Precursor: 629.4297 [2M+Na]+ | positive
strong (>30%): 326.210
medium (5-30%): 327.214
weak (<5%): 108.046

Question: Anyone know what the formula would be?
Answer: C19H29NO2
Question: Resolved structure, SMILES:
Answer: CC(C)(C)c1ccc(CCC(=O)NC2CCCC2CO)cc1
Question: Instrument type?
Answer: Bruker timsTOF Pro 2
Question: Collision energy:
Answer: stepped 20/40/60 eV
Question: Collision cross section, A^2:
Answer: 255.1
